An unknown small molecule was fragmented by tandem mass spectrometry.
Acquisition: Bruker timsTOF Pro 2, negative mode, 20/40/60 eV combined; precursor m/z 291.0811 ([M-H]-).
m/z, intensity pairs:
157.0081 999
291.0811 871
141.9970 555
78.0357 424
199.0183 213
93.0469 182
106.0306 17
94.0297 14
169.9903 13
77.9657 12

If [M-H]- is correct, the neutral compound is 291.0811 + 1.0073 = 292.0884 Da.
Taking C14H16N2O3S from the 48 candidates at 10 ppm (+0.7 ppm error, RDBE 8).
Formulas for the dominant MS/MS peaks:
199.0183 C7H7N2O3S-, loss of toluene (C7H8)
157.0081 C5H5N2O2S-, loss of C9H10O
141.9970 C5H4NO2S-, loss of C9H11NO
78.0357 C5H4N-, loss of C9H11NO3S
Interpreted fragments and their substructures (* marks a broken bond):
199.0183 *C(CO)NS(=O)(=O)c1cccnc1
157.0081 *NS(=O)(=O)c1cccnc1
141.9970 *S(=O)(=O)c1cccnc1
78.0357 *c1cccnc1
Compound: O=S(=O)(NC(CO)Cc1ccccc1)c1cccnc1; Formula: C14H16N2O3S
